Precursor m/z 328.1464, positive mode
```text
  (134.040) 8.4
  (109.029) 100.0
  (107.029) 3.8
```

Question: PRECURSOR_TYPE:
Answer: [M+H]+
Question: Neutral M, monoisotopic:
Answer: 327.1383
Question: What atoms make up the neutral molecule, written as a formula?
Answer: C18H18FN3O2
Question: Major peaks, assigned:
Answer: 134.040 C8H5FN+; 109.029 C6H5O2+; 107.029 C7H4F+
Question: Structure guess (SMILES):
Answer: Cc1ccc(C(=O)N2CCN(Cc3cc(C#N)ccc3F)CC2)o1
Question: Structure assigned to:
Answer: 4-fluoro-3-{[4-(5-methylfuran-2-carbonyl)piperazin-1-yl]methyl}benzonitrile
Question: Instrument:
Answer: Bruker timsTOF Pro 2
Question: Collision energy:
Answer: 60 eV
Question: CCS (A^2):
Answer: 184.6
